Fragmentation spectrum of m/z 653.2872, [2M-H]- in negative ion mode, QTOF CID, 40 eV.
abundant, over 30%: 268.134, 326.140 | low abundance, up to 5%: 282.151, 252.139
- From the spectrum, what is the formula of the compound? C19H21NO4
- Formula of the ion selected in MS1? C38H41N2O8-
- Give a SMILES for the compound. Cc1cc(C)cc(CC(=O)N(C)c2ccc(OCC(=O)O)cc2)c1
- Name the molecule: 2-{4-[2-(3,5-dimethylphenyl)-N-methylacetamido]phenoxy}acetic acid
